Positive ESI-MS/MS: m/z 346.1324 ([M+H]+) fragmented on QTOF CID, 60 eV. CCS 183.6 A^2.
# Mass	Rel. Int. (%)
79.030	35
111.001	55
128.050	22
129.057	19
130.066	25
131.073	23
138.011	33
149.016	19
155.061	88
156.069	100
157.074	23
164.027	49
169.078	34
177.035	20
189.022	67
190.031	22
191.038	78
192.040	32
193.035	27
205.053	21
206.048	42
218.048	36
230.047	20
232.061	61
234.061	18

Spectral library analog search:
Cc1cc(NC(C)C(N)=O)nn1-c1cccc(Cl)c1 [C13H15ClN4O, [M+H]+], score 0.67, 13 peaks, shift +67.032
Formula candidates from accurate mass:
C14H21FN3O4P (-0.7 ppm), C18H20ClN3O2 (+2.1 ppm), C16H16FN5O3 (+4.1 ppm), C13H26ClFNO4P (-6.0 ppm), C15H20FNO7 (+7.9 ppm); 67 CHNOPSFCl formulas within 10 ppm
What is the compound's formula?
C18H20ClN3O2
Major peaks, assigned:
218.048 C11H9ClN3+; 206.048 C10H9ClN3+; 191.038 C10H8ClN2+; 189.022 C10H6ClN2+; 156.069 C10H8N2+; 155.061 C10H7N2+; 111.001 C6H4Cl+; 79.030 C4H3N2+
Q: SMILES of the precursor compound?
c1(-c2ccc(N3CCOC4(CCOCC4)C3)nn2)ccccc1Cl
Exam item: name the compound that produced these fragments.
4-[6-(2-chlorophenyl)pyridazin-3-yl]-1,9-dioxa-4-azaspiro[5.5]undecane
